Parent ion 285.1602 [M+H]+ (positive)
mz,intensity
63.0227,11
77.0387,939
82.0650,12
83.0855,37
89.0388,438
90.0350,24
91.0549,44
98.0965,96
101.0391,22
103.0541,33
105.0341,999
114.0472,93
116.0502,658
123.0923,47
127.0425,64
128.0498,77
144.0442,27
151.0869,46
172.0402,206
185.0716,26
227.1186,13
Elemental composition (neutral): C17H20N2O2
What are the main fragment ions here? 116.0502 C8H6N+, 105.0341 C7H5O+, 77.0387 C6H5+
Canonical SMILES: CC(N(C)C(=O)c1cc(-c2ccccc2)on1)C1(C)CC1
Instrument: Bruker timsTOF Pro 2
CE: 60 eV
Collision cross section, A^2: 169.5
